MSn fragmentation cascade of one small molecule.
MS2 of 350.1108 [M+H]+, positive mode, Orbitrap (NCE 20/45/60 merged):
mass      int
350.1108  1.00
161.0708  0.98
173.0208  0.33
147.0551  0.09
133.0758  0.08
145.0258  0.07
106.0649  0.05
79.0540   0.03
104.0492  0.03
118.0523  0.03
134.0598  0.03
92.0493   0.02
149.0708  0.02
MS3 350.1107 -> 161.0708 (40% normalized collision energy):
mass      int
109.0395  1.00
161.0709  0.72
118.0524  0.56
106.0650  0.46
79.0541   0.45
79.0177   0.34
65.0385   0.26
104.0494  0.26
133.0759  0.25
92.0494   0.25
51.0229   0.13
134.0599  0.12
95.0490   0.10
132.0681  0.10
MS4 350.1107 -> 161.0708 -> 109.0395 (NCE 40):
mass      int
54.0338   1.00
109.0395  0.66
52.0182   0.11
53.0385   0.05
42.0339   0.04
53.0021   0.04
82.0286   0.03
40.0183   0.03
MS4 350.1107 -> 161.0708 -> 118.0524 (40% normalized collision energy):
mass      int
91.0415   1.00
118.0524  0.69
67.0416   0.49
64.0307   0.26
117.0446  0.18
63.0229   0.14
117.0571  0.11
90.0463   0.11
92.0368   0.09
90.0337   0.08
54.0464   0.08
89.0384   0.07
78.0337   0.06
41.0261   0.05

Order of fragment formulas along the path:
C17H15F3N3O2+ -(C8H6F3NO)-> C9H9N2O+ -(C4H4)-> C5H5N2O+
C17H15F3N3O2+ -(C8H6F3NO)-> C9H9N2O+ -(C2H3O)-> C7H6N2+
Suggest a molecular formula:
C17H14F3N3O2
Annotated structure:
Cn1nccc1-c1ccc(CNC(=O)c2ccccc2C(F)(F)F)o1
